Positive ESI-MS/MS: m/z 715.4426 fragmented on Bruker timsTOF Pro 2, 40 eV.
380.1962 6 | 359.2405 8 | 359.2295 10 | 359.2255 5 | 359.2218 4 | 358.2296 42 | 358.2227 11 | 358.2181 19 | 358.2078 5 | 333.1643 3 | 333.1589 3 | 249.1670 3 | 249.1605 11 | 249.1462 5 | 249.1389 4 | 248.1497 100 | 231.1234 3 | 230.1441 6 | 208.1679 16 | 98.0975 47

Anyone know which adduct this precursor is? [2M+H]+
Neutral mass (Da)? 357.2165
What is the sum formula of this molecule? C19H27N5O2
SMILES: C1CCCCC1C(=O)N1CCCCCC1c1noc(-c2cnn(C)c2)n1
Name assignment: 1-cyclohexanecarbonyl-2-[5-(1-methyl-1H-pyrazol-4-yl)-1,2,4-oxadiazol-3-yl]azepane
